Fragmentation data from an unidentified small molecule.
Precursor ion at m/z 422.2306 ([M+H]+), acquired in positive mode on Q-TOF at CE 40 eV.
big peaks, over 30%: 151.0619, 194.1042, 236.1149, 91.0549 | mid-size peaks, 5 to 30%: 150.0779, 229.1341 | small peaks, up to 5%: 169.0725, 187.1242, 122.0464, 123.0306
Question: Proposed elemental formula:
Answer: C22H27N7O2
Question: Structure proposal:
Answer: Cc1nn(Cc2ccccc2)c(C)c1C1COCCN1C(=O)c1nc2n(n1)CCCN2
